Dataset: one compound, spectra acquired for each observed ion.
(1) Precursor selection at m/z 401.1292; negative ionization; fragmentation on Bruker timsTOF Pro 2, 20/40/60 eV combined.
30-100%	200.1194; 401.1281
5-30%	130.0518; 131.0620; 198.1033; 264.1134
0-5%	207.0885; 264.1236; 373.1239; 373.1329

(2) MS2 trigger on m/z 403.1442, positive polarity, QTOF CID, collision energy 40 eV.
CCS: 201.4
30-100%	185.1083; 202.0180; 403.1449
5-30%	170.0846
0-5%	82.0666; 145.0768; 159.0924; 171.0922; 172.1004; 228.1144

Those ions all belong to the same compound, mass 402.1365 from 401.1292 as [M-H]-; 402.1369 from 403.1442 as [M+H]+.
formula: C19H22N4O4S
fragments: from the [M-H]- precursor, 373.1329 C18H21N4O3S-, 264.1134 C16H14N3O-, 200.1194 C12H14N3-, 198.1033 C12H12N3-, 131.0620 C8H7N2-
smiles: CN(C)S(=O)(=O)c1cc(C(=O)N2CCCC(c3nc4ccccc4[nH]3)C2)co1
